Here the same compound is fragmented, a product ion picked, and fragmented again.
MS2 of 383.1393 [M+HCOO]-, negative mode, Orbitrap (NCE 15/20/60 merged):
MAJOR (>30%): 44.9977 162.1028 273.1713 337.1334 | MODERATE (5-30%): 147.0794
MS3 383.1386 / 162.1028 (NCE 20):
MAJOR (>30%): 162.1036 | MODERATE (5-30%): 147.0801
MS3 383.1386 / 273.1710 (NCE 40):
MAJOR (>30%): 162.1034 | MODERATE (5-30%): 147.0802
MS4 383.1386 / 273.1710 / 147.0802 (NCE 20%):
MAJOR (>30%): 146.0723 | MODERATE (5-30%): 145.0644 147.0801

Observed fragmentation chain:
C16H23N4O5S-, minus C7H11NO5S gives C9H12N3-
C16H23N4O5S-, minus CH2O4S gives C15H21N4O-, minus C7H12NO gives C8H9N3-
Question: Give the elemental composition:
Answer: C15H22N4O3S
Question: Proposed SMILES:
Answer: Cc1cc2c(cc1NC(=O)NC1CCCC1)N(C)S(=O)(=O)N2C
